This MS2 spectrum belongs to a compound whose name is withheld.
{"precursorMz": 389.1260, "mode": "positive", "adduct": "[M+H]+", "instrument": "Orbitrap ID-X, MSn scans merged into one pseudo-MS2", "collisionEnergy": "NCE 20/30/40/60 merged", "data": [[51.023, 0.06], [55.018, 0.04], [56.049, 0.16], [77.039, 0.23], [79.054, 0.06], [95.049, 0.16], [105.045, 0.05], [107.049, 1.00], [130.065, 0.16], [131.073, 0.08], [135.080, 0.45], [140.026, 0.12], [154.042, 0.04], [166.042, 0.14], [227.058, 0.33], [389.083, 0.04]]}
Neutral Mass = 388.1190
Formula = C20H21ClN2O4
Rdbe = 11
Smiles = CCOc1ccc(CC(=O)NCC2CN(c3ccc(Cl)cc3)C(=O)O2)cc1
